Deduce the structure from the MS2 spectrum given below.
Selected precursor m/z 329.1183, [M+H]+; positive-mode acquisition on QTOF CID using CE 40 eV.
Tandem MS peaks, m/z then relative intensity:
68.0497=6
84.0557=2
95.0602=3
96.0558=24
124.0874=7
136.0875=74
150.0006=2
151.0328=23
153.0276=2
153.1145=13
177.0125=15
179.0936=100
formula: C15H16N6OS
smiles: Cc1nnc(CNC(=O)Nc2nc3ccccc3s2)n1C1CC1
